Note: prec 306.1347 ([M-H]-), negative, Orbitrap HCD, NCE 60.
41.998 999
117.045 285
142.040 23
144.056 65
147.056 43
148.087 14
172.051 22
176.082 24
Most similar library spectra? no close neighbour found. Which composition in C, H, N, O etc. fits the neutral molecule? C17H17N5O. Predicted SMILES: c1cccc2[nH]c(CNC(=O)c3cc(C)nc(C4CC4)n3)nc12.
